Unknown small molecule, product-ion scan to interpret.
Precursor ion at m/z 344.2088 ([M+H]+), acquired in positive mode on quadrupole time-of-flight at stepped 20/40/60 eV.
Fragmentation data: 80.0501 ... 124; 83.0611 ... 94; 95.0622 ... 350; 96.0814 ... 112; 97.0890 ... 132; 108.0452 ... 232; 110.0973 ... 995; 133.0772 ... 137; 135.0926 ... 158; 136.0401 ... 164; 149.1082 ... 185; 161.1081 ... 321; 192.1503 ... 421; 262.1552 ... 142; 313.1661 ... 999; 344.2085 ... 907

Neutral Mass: 343.2008
Precursor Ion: C18H26N5O2+
Fragments: 313.1661 C17H21N4O2+; 192.1503 C11H18N3+; 161.1081 C10H13N2+; 149.1082 C9H13N2+; 136.0401 C7H6NO2+; 110.0973 C7H12N+; 108.0452 C6H6NO+; 95.0622 C5H7N2+
Neutral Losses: CH5N (methylamine) to 313.1661
Formula: C18H25N5O2
Rdbe: 9
Groups: amide, tertiary amine, piperidine, pyrazole
Smiles: CN1CCCC(CNC(=O)c2cc(C3CC3)no2)C1c1ccnn1C
